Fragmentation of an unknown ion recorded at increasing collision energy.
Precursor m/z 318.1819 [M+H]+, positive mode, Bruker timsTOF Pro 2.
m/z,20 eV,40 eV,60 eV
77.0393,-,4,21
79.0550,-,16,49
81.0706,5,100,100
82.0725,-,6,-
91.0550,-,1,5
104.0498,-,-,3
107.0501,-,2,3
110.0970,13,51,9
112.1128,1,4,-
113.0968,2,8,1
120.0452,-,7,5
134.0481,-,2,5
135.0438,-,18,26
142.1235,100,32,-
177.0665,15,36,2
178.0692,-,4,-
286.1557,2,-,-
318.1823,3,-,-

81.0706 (C6H9+) becomes the base peak at high energy, while 142.1235 (C8H16NO+) holds that role at low energy.
{"fragments": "177.0665 C9H9N2O2+, 142.1235 C8H16NO+, 110.0970 C7H12N+, 81.0706 C6H9+, 79.0550 C6H7+, 77.0393 C6H5+", "formula": "C17H23N3O3", "name": "(1R,2R)-2-methoxy-N-{[5-(2-methoxyphenyl)-1,3,4-oxadiazol-2-yl]methyl}cyclohexan-1-amine", "smiles": "COc1ccccc1-c1nnc(CNC2CCCCC2OC)o1"}
